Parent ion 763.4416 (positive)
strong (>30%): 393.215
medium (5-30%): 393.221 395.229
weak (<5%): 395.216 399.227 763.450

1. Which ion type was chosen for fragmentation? [2M+Na]+
2. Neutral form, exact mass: 370.2256
3. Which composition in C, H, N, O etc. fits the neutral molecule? C22H30N2O3
4. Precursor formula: C44H60N4NaO6+
5. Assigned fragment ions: 393.215 C22H30N2NaO3+
6. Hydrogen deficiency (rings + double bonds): 9
7. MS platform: Bruker timsTOF Pro 2
8. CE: 20 eV
9. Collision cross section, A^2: 282.8
